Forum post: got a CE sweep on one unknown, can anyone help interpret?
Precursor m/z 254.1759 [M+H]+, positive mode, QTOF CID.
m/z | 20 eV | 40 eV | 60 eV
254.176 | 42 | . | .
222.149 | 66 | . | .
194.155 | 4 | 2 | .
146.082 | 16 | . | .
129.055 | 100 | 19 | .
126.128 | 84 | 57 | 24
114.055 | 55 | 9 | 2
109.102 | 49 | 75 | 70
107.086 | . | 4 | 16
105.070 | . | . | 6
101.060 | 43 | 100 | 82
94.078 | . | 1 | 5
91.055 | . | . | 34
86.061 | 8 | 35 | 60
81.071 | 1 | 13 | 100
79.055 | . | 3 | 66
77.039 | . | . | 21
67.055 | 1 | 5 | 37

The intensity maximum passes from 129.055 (C6H9O3+) at low energy to 81.071 (C6H9+) at high energy.
Fragments	222.149 C13H20NO2+, 146.082 C6H12NO3+, 129.055 C6H9O3+, 126.128 C8H16N+, 114.055 C5H8NO2+, 109.102 C8H13+, 107.086 C8H11+, 101.060 C5H9O2+
Formula	C14H23NO3
Name	methyl 4-({spiro[2.5]octan-1-yl}carbamoyl)butanoate
Smiles	COC(=O)CCCC(=O)NC1CC12CCCCC2
